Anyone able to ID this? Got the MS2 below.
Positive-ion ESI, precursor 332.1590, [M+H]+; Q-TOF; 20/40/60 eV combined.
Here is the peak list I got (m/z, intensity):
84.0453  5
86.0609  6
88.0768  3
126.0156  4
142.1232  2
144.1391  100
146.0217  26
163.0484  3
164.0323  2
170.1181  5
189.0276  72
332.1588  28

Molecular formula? C15H20F3N3O2. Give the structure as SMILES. CC(C)C1CN(C(=O)Nc2cc(C(F)(F)F)ccn2)CCCO1.
